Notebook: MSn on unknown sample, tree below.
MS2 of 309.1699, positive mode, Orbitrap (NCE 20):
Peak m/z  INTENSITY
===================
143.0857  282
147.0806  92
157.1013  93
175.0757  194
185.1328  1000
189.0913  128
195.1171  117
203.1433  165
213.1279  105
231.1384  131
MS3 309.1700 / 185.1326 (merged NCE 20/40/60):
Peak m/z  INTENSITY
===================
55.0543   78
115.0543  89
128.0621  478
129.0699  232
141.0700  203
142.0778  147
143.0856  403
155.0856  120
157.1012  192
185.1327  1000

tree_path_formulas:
C17H25O5+, minus C3H8O5 gives C14H17+
Question: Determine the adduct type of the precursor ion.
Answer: [M+H]+
Question: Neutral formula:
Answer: C17H24O5
Question: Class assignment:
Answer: Terpene lactones
Question: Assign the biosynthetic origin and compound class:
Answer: Terpenoids > Sesquiterpenoids > Germacrane sesquiterpenoids
Question: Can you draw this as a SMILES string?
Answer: C=C1C(=O)OC2CC(C)=C(C(C)CCCOC(C)=O)C(O)C12
Question: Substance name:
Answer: Inulicin
